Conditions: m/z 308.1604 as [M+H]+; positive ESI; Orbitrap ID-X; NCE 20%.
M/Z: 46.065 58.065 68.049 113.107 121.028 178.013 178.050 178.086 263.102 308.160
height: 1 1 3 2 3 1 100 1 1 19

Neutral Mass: 307.1532
Precursor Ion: C15H22N3O4+
Fragments: 178.050 C9H8NO3+
Formula: C15H21N3O4
Rdbe: 7
Groups: amide, alcohol, tertiary amine, benzene ring, pyrrolidine
Smiles: CN(C)C1CN(C(=O)c2ccc(OCC(N)=O)cc2)CC1O
